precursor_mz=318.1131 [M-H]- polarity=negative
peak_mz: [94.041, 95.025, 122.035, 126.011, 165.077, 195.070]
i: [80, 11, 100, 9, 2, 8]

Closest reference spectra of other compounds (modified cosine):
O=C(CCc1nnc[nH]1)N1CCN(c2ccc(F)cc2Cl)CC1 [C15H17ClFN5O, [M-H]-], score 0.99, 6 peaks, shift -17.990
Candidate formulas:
C10H15F2N7O3 (-0.2 ppm), C15H18ClN5O (+1.2 ppm), C13H17N7OS (-3.6 ppm), C18H14FN5 (-9.2 ppm); 51 CHNOPSFCl formulas within 10 ppm
Determine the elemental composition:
C15H18ClN5O
Label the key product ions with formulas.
195.070 C10H12ClN2-, 126.011 C6H5ClN-, 122.035 C5H4N3O-, 94.041 C4H4N3-
Functional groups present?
amide; aniline nitrogen; benzene ring; piperazine; aryl chloride
Compound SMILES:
O=C(CCc1nnc[nH]1)N1CCN(c2ccccc2Cl)CC1
MS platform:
Bruker timsTOF Pro 2
Which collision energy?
40 eV
Collision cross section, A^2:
172.4
